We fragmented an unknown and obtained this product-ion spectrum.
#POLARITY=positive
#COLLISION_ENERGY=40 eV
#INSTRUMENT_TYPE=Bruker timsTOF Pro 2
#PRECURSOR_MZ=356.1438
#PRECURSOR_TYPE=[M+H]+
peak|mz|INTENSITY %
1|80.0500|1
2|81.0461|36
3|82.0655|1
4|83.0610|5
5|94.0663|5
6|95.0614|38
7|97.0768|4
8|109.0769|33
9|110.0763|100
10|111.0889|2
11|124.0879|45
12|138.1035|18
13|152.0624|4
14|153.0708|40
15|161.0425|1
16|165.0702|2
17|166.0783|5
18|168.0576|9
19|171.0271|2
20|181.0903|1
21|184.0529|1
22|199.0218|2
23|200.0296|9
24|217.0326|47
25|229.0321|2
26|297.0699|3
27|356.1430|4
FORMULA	C19H21N3O2S
GROUPS	sulfonamide; benzene ring; pyrazole
SMILES	CCn1nccc1CN(C)S(=O)(=O)c1ccccc1-c1ccccc1
NAME	N-[(1-ethyl-1H-pyrazol-5-yl)methyl]-N-methyl-[1,1'-biphenyl]-2-sulfonamide
